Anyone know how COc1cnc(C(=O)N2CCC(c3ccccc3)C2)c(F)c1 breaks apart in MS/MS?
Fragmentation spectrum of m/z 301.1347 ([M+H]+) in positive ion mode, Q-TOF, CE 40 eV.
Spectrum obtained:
#m/z  Intensität
91.055  2
96.025  3
111.013  8
126.036  100
131.087  2
144.047  10
154.031  37
CCS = 167.6
